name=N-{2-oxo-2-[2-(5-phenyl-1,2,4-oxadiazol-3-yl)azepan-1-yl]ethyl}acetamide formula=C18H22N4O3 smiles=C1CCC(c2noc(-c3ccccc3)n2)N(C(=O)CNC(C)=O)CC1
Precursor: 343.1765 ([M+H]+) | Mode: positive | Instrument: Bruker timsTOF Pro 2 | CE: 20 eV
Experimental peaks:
- abundant (above 30% of base peak): 98.097, 244.145
- less abundant (5-30%): 301.166, 343.178
